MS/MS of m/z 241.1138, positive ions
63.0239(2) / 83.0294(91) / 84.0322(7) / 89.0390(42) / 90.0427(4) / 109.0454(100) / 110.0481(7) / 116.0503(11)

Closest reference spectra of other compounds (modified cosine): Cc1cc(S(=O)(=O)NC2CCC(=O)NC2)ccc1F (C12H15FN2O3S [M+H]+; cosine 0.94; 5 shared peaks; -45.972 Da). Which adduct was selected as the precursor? [M+H]+. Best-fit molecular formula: C15H13FN2. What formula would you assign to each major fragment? 116.0503 C8H6N+, 109.0454 C7H6F+, 89.0390 C7H5+. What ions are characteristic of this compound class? 109.0454 = fluorobenzyl. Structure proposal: c1(CNCc2cccc(F)c2)ccc(C#N)cc1. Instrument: Bruker timsTOF Pro 2. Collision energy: 60 eV. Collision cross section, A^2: 163.8.
